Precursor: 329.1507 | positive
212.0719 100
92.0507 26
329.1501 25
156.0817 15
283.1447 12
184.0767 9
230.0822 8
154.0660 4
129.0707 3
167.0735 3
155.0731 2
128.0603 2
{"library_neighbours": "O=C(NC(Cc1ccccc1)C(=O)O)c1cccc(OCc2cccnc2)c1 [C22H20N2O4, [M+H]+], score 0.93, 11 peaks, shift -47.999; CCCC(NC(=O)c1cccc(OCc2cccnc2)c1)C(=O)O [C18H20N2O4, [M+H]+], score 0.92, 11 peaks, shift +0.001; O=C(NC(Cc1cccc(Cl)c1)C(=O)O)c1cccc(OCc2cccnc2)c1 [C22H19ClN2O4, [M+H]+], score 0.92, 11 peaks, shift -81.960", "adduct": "[M+H]+", "candidate_formulas": "C18H20N2O4 (+3.4 ppm), C13H18F2N6O2 (-7.6 ppm), C11H25FN4O2S2 (+9.5 ppm); 50 CHNOPSFCl formulas within 10 ppm", "formula": "C18H20N2O4", "precursor_ion": "C18H21N2O4+", "groups": "carboxylic acid; amide; benzene ring; pyridine", "smiles": "CC(C)C(NC(=O)c1cccc(OCc2cccnc2)c1)C(=O)O", "instrument": "Bruker timsTOF Pro 2", "collision_energy": "20/40/60 eV combined", "ccs": "173.0"}
